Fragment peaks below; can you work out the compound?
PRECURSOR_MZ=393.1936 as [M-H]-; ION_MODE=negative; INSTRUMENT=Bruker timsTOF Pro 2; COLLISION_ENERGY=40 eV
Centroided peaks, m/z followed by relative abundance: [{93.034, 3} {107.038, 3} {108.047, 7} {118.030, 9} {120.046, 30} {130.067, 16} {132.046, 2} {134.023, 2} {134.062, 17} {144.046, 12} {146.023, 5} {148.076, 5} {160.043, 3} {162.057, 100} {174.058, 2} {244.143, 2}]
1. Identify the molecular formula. C22H26N4O3
2. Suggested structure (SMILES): CC1Oc2ccccc2N(CC(=O)NCc2ccnc(N3CCCCC3)c2)C1=O
